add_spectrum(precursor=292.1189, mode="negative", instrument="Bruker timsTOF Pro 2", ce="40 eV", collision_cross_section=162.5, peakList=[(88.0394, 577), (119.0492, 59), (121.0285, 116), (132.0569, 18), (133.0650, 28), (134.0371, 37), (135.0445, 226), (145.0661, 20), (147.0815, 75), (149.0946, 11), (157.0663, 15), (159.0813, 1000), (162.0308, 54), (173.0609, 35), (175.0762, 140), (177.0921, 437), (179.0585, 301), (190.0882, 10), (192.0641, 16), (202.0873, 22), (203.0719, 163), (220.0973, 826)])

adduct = [M-H]-
formula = C15H19NO5
rdbe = 7
smiles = O=C(O)CCNC(=O)CCc1ccc2c(c1)OCCCO2
